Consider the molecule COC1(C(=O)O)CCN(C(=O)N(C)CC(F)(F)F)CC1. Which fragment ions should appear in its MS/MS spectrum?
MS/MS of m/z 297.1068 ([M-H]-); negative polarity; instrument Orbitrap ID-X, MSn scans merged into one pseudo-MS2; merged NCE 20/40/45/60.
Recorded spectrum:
297.107	100	C11H16F3N2O4-
183.012	11
119.050	5
277.100	3	C11H15F2N2O4-
68.995	3	CF3-
108.045	2	C6H6NO-
